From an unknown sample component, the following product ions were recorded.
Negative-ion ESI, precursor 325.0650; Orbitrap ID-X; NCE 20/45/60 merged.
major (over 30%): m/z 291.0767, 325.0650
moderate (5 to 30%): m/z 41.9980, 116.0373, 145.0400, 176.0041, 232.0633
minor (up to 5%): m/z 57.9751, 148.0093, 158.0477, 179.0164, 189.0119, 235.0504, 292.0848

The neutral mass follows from [M-H]- as 325.0650 + 1.0073 = 326.0723 Da.
Entry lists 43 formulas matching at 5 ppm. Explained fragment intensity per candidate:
C17H14N2O3S -0.7 ppm, 100%
C8H16FN6O3PS -1.1 ppm, 100%
C14H15FN2O4S -4.2 ppm, 98%
Tied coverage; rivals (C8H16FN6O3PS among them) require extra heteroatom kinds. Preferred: C17H14N2O3S, -0.7 ppm, RDBE 12.
Assigned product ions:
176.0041 C8H4N2OS-, loss of C9H9O2
148.0093 C7H4N2S-, loss of C10H9O3
145.0400 C8H5N2O-, loss of C9H8O2S
116.0373 C7H4N2-, loss of C10H9O3S
41.9980 CNO-, loss of C16H13NO2S; cyanate
Substructures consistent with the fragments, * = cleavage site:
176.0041 *Sc1nc(=O)c2ccccc2[nH]1
145.0400 *c1nc(=O)c2ccccc2[nH]1
The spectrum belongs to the C17H14N2O3S compound COC(=O)c1ccc(CSc2nc(=O)c3ccccc3[nH]2)cc1.
